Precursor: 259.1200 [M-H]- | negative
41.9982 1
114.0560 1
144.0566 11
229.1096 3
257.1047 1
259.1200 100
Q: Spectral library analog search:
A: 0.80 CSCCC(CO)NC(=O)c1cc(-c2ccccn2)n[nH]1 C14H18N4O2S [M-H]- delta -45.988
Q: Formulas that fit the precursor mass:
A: C13H16N4O2 (-0.2 ppm), C13H24OS2 (+1.6 ppm), C10H20ClF3N2 (+2.2 ppm); 8 CHNOPSFCl formulas within 5 ppm
Q: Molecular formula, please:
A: C13H16N4O2
Q: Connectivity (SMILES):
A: CCC(CO)NC(=O)c1ccc2c(N)ncnc2c1
Q: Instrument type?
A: Orbitrap ID-X
Q: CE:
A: 20% (normalized)
